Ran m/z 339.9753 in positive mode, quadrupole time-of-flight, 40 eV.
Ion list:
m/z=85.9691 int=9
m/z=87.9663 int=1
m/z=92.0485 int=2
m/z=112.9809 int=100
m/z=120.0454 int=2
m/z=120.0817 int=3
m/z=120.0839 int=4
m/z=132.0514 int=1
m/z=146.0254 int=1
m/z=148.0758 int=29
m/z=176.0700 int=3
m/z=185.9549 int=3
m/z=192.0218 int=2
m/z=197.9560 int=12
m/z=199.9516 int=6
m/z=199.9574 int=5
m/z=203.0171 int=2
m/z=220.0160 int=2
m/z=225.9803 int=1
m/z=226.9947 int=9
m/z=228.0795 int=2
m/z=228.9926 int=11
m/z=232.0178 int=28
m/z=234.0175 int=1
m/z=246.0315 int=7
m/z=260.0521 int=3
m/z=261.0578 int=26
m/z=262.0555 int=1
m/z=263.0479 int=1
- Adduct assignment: [M+H]+
- Neutral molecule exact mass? 338.9677
- Which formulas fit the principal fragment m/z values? 261.0578 C12H11N3O2S+; 232.0178 C10H6N3O2S+; 197.9560 C7H5BrNO+; 148.0758 C9H10NO+; 112.9809 C3HN2OS+
- Formula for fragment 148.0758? C9H10NO+
- What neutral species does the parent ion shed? Br (a bromine radical) to 261.0578
- what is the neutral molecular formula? C12H10BrN3O2S
- Index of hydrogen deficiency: 9
- Tentative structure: CC1CN(C(=O)c2cnsn2)c2cc(Br)ccc2O1
